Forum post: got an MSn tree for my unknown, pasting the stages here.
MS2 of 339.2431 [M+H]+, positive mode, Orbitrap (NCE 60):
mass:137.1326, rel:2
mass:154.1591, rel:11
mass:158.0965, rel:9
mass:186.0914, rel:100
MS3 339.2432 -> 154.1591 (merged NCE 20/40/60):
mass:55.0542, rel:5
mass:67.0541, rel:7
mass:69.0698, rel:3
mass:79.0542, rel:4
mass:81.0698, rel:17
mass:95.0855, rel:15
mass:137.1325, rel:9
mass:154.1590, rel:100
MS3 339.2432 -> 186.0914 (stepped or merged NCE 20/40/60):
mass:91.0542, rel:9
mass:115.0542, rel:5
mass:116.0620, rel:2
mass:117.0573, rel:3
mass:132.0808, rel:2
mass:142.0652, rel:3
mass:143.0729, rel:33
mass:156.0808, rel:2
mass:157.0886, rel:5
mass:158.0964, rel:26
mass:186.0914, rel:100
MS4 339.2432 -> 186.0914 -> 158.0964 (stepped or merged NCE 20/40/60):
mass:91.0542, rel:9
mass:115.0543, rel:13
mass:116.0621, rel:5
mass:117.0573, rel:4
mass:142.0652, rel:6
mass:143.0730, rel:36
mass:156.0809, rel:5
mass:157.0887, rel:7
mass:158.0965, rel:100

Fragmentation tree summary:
C22H31N2O+ -(C12H11NO)-> C10H20N+
C22H31N2O+ -(C10H19N)-> C12H12NO+ -(CO)-> C11H12N+
1. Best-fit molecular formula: C22H30N2O
2. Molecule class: Organoheterocyclic compounds / Quinolines and derivatives
3. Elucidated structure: Cc1[nH]c2c(C)cccc2c(=O)c1CN1CC2(C)CC1CC(C)(C)C2
